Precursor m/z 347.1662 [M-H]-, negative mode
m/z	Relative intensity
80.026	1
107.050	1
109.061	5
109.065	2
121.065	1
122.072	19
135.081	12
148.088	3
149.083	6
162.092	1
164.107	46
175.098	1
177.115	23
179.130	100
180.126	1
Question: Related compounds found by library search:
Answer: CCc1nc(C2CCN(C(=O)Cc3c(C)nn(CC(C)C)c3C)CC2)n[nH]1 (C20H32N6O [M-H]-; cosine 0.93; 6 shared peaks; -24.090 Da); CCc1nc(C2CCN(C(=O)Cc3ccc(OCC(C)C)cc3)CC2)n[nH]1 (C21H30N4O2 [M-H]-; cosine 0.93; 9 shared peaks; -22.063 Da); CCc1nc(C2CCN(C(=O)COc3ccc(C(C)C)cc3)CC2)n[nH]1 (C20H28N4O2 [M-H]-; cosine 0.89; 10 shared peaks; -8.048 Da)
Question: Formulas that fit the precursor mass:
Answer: C16H24N6OS (+0.7 ppm), C12H27ClF2N4O3 (-1.4 ppm), C17H29ClO5 (+9.0 ppm); 49 CHNOPSFCl formulas within 10 ppm
Question: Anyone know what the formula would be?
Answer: C16H24N6OS
Question: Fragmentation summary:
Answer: 179.130 C9H15N4-; 177.115 C9H13N4-; 149.083 C7H9N4-; 122.072 C6H8N3-
Question: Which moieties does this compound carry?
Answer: urea, piperidine, thiazole
Question: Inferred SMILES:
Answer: CCc1nc(C2CCN(C(=O)Nc3ncc(C(C)C)s3)CC2)n[nH]1
Question: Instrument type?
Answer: Bruker timsTOF Pro 2
Question: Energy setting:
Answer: 60 eV
Question: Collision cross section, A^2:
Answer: 267.0
